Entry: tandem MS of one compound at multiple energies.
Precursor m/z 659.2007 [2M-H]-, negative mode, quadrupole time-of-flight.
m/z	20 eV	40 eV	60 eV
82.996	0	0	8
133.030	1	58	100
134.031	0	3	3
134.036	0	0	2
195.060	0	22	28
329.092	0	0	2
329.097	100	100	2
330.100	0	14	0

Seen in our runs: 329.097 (C17H17N2O3S-) tops the low-energy scan, 133.030 (C8H5O2-) tops the high-energy scan.
1. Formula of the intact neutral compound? C17H18N2O3S
2. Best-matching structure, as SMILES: O=C(Cc1ccccc1O)N1CCN(C(=O)c2ccsc2)CC1
3. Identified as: 2-(2-hydroxyphenyl)-1-[4-(thiophene-3-carbonyl)piperazin-1-yl]ethan-1-one
